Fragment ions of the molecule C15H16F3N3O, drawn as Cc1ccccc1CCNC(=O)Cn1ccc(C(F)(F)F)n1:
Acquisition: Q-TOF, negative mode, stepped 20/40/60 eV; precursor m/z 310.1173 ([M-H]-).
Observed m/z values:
#mass/charge,RA [%],Ion
68.995,2,CF3-
129.026,100,C5H3F2N2-
135.016,14,C4H2F3N2-
149.033,18,C5H4F3N2-
310.117,42,C15H15F3N3O-
Collision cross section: 182.7
